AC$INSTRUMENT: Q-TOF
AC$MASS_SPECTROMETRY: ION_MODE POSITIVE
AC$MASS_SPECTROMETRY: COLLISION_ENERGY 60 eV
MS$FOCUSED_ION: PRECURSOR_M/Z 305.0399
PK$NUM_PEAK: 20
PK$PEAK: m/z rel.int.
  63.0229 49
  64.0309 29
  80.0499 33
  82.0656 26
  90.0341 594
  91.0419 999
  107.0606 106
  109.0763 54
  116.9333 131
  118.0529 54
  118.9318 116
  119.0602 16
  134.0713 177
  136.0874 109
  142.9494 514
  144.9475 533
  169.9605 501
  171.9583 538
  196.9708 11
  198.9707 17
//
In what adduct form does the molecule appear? [M+H]+. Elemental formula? C13H13BrN4. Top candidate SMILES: Brc1cncc(CNc2ncnc3c2CCC3)c1.
